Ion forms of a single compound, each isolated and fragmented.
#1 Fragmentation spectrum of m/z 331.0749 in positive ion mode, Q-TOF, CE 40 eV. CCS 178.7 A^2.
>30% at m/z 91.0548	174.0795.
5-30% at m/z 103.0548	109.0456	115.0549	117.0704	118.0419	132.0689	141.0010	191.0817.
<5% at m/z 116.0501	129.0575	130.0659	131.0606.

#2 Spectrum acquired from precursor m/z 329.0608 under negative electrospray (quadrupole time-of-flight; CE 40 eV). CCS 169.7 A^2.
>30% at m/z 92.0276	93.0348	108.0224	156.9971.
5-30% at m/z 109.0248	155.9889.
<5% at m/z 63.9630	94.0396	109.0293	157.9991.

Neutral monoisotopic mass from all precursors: 330.0676 from 331.0749 as [M+H]+, 330.0681 from 329.0608 as [M-H]-.
Give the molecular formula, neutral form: C16H14N2O4S
Key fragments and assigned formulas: from the [M-H]- precursor, 156.9971 C6H5O3S-; 155.9889 C6H4O3S-; 93.0348 C6H5O-; 92.0276 C6H4O-
Title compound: 4-[(5-benzyl-1,3,4-oxadiazol-2-yl)methanesulfonyl]phenol
Inferred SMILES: O=S(=O)(Cc1nnc(Cc2ccccc2)o1)c1ccc(O)cc1
